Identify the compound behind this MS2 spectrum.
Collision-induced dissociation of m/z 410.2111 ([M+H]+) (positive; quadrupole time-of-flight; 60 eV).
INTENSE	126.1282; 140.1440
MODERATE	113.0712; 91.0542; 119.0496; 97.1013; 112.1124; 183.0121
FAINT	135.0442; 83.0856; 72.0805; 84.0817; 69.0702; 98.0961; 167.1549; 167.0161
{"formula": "C20H31N3O4S", "smiles": "C(C(=O)NC)N(CCN1CCCC(C)(C)C1)S(=O)(=O)c1cccc2c1OCC2", "name": "2-{N-[2-(3,3-dimethylpiperidin-1-yl)ethyl]-2,3-dihydro-1-benzofuran-7-sulfonamido}-N-methylacetamide"}
